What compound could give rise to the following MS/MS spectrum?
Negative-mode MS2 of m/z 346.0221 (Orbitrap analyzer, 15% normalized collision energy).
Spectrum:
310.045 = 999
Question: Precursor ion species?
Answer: [M+Cl]-
Question: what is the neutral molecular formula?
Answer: C15H12ClF2NO2
Question: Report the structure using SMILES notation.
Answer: Cc1ccc(Cl)cc1NC(=O)c1ccc(OC(F)F)cc1
